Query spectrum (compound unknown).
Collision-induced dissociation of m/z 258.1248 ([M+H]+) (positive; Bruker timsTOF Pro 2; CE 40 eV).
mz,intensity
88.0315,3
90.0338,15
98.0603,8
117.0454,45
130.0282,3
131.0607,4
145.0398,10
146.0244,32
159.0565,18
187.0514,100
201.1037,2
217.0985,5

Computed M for [M+H]+: 258.1248 - 1.0073 = 257.1175
A 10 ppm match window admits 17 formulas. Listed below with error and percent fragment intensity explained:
C9H18F3N3S +0.7 ppm, 44%
C7H15N9S +1.6 ppm, 82%
C6H17ClFN7O +3.1 ppm, 64%
C14H15N3O2 +4.3 ppm, 99%
C9H16ClN7 +7.6 ppm, 71%
m/z 131.0607 -> C8H7N2+ (from C14H15N3O2); no match within C7H15N9S.
Given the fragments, C14H15N3O2 is the most plausible formula (+4.3 ppm; RDBE 9).
Assign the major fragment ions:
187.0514 C10H7N2O2+, loss of pyrrolidine (C4H9N)
159.0565 C9H7N2O+, loss of C5H9NO
145.0398 C8H5N2O+, loss of C6H11NO
117.0454 C7H5N2+, loss of C7H11NO2
90.0338 C6H4N+, loss of C8H12N2O2
In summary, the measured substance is Cc1nc(-c2ccc(C(=O)N3CCCC3)cc2)no1, of composition C14H15N3O2.
